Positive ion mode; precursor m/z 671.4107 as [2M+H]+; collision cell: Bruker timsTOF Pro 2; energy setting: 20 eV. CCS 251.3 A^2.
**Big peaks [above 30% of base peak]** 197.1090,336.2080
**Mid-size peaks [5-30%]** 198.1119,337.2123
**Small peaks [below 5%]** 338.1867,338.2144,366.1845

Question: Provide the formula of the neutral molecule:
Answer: C18H26FN3O2
Question: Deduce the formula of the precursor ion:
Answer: C36H53F2N6O4+
Question: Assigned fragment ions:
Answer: 336.2080 C18H27FN3O2+, 197.1090 C10H14FN2O+
Question: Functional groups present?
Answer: amide; urea; benzene ring; aryl fluoride
Question: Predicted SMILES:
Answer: CC1CCCCC1NC(=O)NCC(=O)NCCc1ccc(F)cc1
